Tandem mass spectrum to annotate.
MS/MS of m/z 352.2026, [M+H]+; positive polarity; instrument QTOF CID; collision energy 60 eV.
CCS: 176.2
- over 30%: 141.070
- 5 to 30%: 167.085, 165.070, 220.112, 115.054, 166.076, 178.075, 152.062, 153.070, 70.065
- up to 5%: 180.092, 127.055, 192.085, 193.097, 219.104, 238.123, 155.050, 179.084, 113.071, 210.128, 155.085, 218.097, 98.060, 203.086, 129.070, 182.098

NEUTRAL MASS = 351.1947
PRECURSOR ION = C21H26N3O2+
FRAGMENTS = 167.085 C13H11+; 165.070 C13H9+; 141.070 C11H9+
DIAGNOSTIC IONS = 70.065 = pyrrolinium (proline/pyrrolidine immonium)
FORMULA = C21H25N3O2
GROUPS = lactam, urea, benzene ring, pyrrolidine
SMILES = CN1CCC(NC(=O)N2CCCC2Cc2ccc3ccccc3c2)C1=O
